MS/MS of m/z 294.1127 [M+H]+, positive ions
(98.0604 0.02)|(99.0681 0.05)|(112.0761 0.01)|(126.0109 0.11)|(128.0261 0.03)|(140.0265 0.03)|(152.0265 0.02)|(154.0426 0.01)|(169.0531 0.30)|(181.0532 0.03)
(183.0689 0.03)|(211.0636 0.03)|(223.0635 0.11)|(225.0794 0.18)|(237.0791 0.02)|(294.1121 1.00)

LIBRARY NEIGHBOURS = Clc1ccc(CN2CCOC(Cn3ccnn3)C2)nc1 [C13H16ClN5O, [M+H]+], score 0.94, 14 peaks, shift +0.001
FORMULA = C13H16ClN5O
SMILES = Clc1cccnc1CN1CCOC(Cn2ccnn2)C1
INSTRUMENT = Bruker timsTOF Pro 2
COLLISION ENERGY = 20 eV
CCS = 158.5
